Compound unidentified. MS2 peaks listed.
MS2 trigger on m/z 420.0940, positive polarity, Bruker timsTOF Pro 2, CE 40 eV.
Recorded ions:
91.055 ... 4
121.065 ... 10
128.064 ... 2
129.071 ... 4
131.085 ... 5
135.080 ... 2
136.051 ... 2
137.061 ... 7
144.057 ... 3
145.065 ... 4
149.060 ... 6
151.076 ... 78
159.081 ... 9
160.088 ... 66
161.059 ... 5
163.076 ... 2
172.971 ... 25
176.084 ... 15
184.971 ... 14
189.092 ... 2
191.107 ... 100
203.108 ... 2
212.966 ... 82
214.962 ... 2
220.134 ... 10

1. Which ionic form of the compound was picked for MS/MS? [M+H]+
2. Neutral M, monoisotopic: 419.0845
3. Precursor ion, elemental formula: C19H23BrN3O3+
4. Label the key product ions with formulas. 220.134 C13H18NO2+; 212.966 C7H6BrN2O+; 191.107 C12H15O2+; 184.971 C6H6BrN2+; 172.971 C5H6BrN2+; 160.088 C9H10N3+; 151.076 C9H11O2+; 121.065 C8H9O+
5. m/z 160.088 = C9H10N3+
6. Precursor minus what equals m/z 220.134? C6H5BrN2O
7. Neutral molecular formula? C19H22BrN3O3
8. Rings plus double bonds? 10
9. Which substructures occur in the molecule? amide, methoxy, tertiary amine, benzene ring, pyridine, pyrrolidine, aryl bromide
10. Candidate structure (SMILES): COc1ccc(C2CCCN2CC(=O)Nc2ccc(Br)cn2)cc1OC
